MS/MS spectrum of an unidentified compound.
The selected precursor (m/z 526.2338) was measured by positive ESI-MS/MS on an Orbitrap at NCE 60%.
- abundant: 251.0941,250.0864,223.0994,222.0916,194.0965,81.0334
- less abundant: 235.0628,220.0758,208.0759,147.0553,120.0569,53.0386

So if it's [M+H]+, the molecule itself is 526.2338 - 1.0073 = 525.2265 Da.
5 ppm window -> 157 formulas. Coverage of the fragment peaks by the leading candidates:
C22H33FN7O5P +0.1 ppm, 100%
C31H31N3O5 +0.3 ppm, 100%
C24H31N9O3S -1.0 ppm, 100%
C21H29F2N9O5 +1.1 ppm, 100%
Parsimony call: C31H31N3O5 (+0.3 ppm, RDBE 18) beats C24H31N9O3S, which covers the fragments equally but needs more heteroatom kinds.
Product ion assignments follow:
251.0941 C16H13NO2+, loss of C15H19N2O3
250.0864 C16H12NO2+, loss of C15H20N2O3
223.0994 C15H13NO+, loss of C16H19N2O4
222.0916 C15H12NO+, loss of C16H20N2O4
194.0965 C14H12N+, loss of C17H20N2O5
120.0569 C8H8O+, loss of C23H24N3O4
81.0334 C5H5O+, loss of C26H27N3O4
Bond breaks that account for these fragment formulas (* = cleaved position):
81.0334 *Cc1ccco1
Taken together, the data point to COc1ccc(C2Nc3ccccc3C(=O)N2Cc2ccco2)cc1COc1c(C)cc(NC(C)=O)cc1C (C31H31N3O5).
Stereo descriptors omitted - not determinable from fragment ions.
